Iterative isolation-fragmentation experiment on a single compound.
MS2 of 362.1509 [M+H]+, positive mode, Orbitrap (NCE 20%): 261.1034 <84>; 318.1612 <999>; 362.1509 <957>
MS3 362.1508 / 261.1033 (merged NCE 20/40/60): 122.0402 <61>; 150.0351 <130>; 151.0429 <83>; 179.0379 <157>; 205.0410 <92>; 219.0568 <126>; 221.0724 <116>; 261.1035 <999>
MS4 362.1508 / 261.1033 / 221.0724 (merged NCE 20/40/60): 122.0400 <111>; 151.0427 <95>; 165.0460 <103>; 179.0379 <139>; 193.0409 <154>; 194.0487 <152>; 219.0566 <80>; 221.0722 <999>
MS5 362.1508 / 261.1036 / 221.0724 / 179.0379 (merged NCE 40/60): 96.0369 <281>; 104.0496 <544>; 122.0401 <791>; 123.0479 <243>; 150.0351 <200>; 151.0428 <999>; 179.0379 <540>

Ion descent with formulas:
C18H21FN3O4+, minus C4H7NO2 gives C14H14FN2O2+, minus C3H4 gives C11H10FN2O2+, minus C2H4N gives C9H6FNO2+
{"formula": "C18H20FN3O4", "class": "Quinoline carboxylic acids", "smiles": "CC1COc2c(N3CCN(C)CC3)c(F)cc3c(=O)c(C(=O)O)cn1c23", "name": "Levofloxacin", "reported_from": "Streptomyces hygroscopicus"}
